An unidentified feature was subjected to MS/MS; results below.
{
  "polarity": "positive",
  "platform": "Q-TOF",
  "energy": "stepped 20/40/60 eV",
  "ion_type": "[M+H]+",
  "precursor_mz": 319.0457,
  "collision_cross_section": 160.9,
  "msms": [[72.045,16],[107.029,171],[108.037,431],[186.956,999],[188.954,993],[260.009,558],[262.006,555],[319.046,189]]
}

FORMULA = C12H16BrFN2O2
SMILES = CNC(=O)CN(CCO)Cc1cc(Br)ccc1F
